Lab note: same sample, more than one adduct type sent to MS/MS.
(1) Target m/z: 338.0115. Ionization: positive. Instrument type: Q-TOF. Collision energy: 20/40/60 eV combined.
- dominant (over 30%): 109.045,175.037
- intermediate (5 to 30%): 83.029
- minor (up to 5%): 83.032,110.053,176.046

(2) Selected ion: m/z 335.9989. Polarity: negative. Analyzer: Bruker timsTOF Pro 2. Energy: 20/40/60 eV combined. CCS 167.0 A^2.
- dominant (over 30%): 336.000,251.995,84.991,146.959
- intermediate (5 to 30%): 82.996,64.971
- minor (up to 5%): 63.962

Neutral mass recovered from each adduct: 337.0042 from 338.0115 as [M+H]+; 337.0062 from 335.9989 as [M-H]-.
Question: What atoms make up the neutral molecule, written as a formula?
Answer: C12H10F3NO3S2
Question: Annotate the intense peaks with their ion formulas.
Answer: from the [M+H]+ precursor, 175.037 C8H6F3O+
Question: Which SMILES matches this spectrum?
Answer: O=S(=O)(NCc1ccccc1OC(F)(F)F)c1ccsc1
